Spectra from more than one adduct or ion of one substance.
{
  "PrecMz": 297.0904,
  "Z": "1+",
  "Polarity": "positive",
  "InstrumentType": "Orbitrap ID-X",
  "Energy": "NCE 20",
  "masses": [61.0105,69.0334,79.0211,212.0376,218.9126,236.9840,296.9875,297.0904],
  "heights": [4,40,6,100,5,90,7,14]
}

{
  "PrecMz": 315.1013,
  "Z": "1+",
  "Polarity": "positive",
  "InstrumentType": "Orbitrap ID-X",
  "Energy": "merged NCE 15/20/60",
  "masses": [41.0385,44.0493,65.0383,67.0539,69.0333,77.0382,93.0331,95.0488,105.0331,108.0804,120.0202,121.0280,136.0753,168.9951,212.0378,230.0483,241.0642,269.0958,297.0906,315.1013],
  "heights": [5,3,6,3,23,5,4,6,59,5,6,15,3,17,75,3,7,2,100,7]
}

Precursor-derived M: 314.0937 from 297.0904 as [M+H-H2O]+; 314.0940 from 315.1013 as [M+H]+.
Question: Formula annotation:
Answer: C13H18N2O5S
Question: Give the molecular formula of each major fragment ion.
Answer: from the [M+H]+ precursor, 297.0906 C13H17N2O4S+; 212.0378 C9H10NO3S+; 168.9951 C7H5O3S+; 105.0331 C7H5O+; 69.0333 C4H5O+
Question: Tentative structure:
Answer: CC(CNC(=O)c1cccc(S(=O)(=O)N(C)C)c1)C(=O)O
